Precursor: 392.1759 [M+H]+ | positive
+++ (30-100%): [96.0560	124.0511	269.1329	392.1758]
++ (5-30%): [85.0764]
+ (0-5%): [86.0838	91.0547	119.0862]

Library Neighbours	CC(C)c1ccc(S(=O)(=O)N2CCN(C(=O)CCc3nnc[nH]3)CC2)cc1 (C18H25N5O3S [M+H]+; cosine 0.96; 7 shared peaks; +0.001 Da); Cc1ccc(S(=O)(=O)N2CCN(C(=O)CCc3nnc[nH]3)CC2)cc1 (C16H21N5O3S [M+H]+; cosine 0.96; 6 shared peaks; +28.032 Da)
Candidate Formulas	C18H25N5O3S (+2.1 ppm), C17H30ClN3O3S (-2.6 ppm), C15H31F2NO4S2 (+6.1 ppm), C12H30FN5O4S2 (-9.5 ppm); 98 CHNOPSFCl formulas within 10 ppm
Formula	C18H25N5O3S
Fragments	269.1329 C13H21N2O2S+, 124.0511 C5H6N3O+, 96.0560 C4H6N3+, 86.0838 C4H10N2+, 85.0764 C4H9N2+
Diagnostic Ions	91.0547 = benzyl/tropylium
Smiles	CCCc1ccc(S(=O)(=O)N2CCN(C(=O)CCc3nnc[nH]3)CC2)cc1
Instrument	Bruker timsTOF Pro 2
Collision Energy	stepped 20/40/60 eV
Ccs	192.5
